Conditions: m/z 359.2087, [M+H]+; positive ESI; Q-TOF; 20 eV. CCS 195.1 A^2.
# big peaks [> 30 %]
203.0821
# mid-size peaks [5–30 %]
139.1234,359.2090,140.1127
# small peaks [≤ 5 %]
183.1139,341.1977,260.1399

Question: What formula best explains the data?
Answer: C19H26N4O3
Question: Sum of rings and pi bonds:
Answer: 9
Question: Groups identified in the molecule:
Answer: amide, lactam, aniline nitrogen, benzene ring
Question: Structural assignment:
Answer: CC(CNC(=O)c1ccc2c(c1)NC(=O)CCN2C)N1CCCCC1=O
